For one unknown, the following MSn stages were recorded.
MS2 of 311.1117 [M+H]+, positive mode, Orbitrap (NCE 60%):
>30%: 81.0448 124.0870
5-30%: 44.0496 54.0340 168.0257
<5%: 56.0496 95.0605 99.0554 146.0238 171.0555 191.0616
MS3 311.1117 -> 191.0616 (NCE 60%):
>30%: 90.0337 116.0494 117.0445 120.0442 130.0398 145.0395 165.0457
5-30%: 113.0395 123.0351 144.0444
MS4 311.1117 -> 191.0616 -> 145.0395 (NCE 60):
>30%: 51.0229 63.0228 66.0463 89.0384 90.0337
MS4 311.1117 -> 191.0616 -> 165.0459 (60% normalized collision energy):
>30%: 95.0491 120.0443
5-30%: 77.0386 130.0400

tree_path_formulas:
C14H14F3N4O+ -(C4H6F2N2)-> C10H8FN2O+ -(C2H3F)-> C8H5N2O+
C14H14F3N4O+ -(C4H6F2N2)-> C10H8FN2O+ -(C2H2)-> C8H6FN2O+
Molecular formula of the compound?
C14H13F3N4O
Resolved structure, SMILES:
O=C(Nc1ccccc1C(F)(F)F)N1CCn2cncc2C1
Record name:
N-[2-(trifluoromethyl)phenyl]-5H,6H,7H,8H-imidazo[1,5-a]pyrazine-7-carboxamide
